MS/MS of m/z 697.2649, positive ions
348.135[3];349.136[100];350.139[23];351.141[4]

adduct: [2M+H]+
formula: C18H18F2N2O3
fragments: 349.136 C18H19F2N2O3+
instrument: Bruker timsTOF Pro 2
collision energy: 20 eV
ccs: 253.7
